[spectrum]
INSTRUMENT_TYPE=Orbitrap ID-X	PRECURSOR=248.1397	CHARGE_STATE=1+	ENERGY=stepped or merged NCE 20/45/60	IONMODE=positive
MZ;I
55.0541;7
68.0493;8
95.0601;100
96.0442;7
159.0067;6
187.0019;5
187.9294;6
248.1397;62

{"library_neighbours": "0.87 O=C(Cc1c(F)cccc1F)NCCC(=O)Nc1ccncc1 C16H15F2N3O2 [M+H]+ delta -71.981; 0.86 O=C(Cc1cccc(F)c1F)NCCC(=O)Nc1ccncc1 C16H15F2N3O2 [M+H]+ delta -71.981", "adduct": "[M+H-H2O]+", "neutral_mass": "265.1426", "candidate_formulas": "C13H19N3O3 (+1.3 ppm), C11H21F2N3S (+2.1 ppm), C10H20FN3O4 (-3.0 ppm); 5 CHNOPSFCl formulas within 5 ppm", "formula": "C13H19N3O3", "rdbe": "6", "smiles": "O=C(CCCCCCC(=O)Nc1cccnc1)NO", "name": "pyroxamide"}
